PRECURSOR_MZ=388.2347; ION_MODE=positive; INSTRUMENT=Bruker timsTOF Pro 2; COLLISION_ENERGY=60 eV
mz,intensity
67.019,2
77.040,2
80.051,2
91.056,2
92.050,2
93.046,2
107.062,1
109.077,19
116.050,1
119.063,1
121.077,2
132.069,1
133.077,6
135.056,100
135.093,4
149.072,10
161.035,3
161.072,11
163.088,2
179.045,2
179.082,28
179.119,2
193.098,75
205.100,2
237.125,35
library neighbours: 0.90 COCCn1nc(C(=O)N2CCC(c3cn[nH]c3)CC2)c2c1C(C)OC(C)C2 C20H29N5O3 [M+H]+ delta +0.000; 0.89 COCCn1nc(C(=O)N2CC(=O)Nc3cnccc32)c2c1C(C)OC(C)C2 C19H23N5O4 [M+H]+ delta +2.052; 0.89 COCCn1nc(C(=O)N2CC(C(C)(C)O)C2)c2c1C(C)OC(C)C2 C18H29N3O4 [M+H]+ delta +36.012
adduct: [M+H]+
candidate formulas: C20H29N5O3 (+1.0 ppm), C17H30FN5O4 (-2.0 ppm), C15H35FN3O5P (-6.2 ppm), C17H33N5O3S (-7.7 ppm), C12H30FN7O6 (+8.4 ppm); 43 CHNOPSFCl formulas within 10 ppm
formula: C20H29N5O3
rdbe: 9
smiles: C1(C)Cc2c(C(=O)N3CCCc4c(cnn4C)C3)nn(CCOC)c2C(C)O1
